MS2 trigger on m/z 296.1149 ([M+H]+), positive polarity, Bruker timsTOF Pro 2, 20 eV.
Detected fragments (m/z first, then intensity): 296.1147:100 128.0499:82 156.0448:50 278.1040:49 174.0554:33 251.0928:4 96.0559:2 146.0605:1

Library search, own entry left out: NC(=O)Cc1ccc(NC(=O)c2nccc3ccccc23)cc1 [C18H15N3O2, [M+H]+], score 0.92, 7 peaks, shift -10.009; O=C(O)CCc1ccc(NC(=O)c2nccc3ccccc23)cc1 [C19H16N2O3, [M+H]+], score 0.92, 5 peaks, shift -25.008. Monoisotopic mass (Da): 295.1069. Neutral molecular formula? C15H13N5O2. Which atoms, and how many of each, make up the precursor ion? C15H14N5O2+. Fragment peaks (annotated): 278.1040 C15H12N5O+, 251.0928 C14H11N4O+, 156.0448 C10H6NO+, 128.0499 C9H6N+. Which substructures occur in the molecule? amide, benzene ring, pyridine, pyrazole. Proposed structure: NC(=O)Cn1ccc(NC(=O)c2nccc3ccccc23)n1. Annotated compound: N-[1-(carbamoylmethyl)-1H-pyrazol-3-yl]isoquinoline-1-carboxamide.
